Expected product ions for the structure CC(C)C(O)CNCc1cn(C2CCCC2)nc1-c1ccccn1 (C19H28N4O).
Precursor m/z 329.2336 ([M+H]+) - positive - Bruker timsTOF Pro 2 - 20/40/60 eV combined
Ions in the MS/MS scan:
103.0547:3 130.0657:24 158.0719:47 226.1350:100 329.2343:13
